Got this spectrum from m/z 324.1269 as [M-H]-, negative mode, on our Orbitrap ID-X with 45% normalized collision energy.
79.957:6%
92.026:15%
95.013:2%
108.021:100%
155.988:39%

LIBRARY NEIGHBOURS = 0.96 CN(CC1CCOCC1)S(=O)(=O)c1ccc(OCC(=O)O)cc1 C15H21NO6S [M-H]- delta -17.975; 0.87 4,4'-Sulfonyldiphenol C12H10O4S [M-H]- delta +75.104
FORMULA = C16H23NO4S
RDBE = 6
GROUPS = amide; sulfone; phenol; benzene ring
SMILES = CC1CCC(N(C)C(=O)CS(=O)(=O)c2ccc(O)cc2)CC1
